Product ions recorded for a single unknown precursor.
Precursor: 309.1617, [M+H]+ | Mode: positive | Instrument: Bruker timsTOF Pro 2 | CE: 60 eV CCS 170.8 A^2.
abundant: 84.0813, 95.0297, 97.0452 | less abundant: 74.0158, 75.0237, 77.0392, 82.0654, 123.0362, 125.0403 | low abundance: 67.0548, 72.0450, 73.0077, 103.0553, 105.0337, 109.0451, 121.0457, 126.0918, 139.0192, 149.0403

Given [M+H]+, one obtains M = 309.1617 - 1.0073 = 308.1544 Da.
For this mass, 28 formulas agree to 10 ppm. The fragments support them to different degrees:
C16H21FN2O3 +2.6 ppm, 99%
C14H18F2N6 -5.4 ppm, 99%
C9H18F2N8O2 +7.6 ppm, 91%
Fragment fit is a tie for C16H21FN2O3 and C14H18F2N6. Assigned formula C16H21FN2O3 (+2.6 ppm, RDBE 7).
Top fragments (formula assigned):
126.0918 C7H12NO+, loss of C9H10FNO2
125.0403 C7H6FO+, loss of C9H16N2O2
109.0451 C7H6F+, loss of C9H16N2O3; fluorobenzyl
97.0452 C6H6F+, loss of C10H16N2O3
95.0297 C6H4F+, loss of C10H18N2O3
84.0813 C5H10N+, loss of C11H12FNO3; tetrahydropyridinium (piperidine type)
82.0654 C5H8N+, loss of C11H14FNO3
Here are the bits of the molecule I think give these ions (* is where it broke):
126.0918 *C1CCN(C(C)=O)CC1
125.0403 *COc1ccc(F)cc1
97.0452 *c1ccc(F)cc1
95.0297 *c1ccc(F)cc1
Confirmed: CC(=O)N1CCC(NC(=O)CCOc2ccc(F)cc2)CC1 (C16H21FN2O3).
